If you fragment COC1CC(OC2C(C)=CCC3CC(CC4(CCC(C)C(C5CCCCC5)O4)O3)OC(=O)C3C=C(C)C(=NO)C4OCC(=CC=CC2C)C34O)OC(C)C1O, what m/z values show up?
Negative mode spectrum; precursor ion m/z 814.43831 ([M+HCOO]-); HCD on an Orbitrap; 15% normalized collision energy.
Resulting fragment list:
m/e,Relative %,Ion
85.02884,11,C4H5O2-
570.32263,9,C36H44NO5-
750.42023,10,C43H60NO10-
768.43152,100,C43H62NO11-
